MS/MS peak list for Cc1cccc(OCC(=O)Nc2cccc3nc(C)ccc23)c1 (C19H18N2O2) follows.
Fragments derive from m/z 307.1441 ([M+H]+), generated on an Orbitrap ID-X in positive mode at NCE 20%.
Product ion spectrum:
Tall [> 30 %]: 307.144
Medium [5–30 %]: 199.087
